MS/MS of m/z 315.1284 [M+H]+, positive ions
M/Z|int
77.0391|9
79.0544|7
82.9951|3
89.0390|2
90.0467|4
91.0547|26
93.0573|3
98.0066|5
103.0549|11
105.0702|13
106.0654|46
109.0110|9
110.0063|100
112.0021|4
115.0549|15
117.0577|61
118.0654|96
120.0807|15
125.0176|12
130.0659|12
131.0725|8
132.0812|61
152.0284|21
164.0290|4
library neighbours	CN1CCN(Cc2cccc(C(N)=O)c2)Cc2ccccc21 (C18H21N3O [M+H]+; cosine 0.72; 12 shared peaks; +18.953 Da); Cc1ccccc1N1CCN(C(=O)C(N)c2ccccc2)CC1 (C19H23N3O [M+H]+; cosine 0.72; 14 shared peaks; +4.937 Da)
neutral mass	314.1201
formula	C16H18N4OS
groups	methoxy; aniline nitrogen; benzene ring; thiophene
smiles	COCCc1ccccc1NCc1nc(-c2cccs2)n[nH]1
name	2-(2-methoxyethyl)-N-{[3-(thiophen-2-yl)-1H-1,2,4-triazol-5-yl]methyl}aniline
instrument	Bruker timsTOF Pro 2
collision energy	60 eV
ccs	175.6
